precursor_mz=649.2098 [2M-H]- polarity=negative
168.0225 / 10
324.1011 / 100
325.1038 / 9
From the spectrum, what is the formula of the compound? C16H20ClNO4
Note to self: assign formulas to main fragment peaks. 324.1011 C16H19ClNO4-, 168.0225 C8H7ClNO-
What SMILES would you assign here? Cc1cc(C(=O)NCC(C(=O)O)C2CCOCC2)ccc1Cl
Instrument: Bruker timsTOF Pro 2
Energy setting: 40 eV
Collision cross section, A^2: 242.3
